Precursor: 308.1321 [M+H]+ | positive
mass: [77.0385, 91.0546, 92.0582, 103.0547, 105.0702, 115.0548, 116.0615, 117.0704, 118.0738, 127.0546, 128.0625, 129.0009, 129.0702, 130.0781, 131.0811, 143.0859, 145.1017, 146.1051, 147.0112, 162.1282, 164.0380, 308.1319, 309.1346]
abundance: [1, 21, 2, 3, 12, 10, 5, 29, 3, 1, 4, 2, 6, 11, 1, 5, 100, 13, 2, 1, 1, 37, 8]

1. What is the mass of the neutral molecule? 307.1242
2. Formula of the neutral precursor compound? C16H21NO3S
3. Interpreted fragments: 145.1017 C11H13+, 117.0704 C9H9+, 91.0546 C7H7+
4. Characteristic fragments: 91.0546 = benzyl/tropylium
5. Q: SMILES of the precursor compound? O=C(NCC1CCCc2ccccc21)C1CCS(=O)(=O)C1
6. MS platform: Bruker timsTOF Pro 2
7. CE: 20/40/60 eV combined
8. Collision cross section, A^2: 170.8
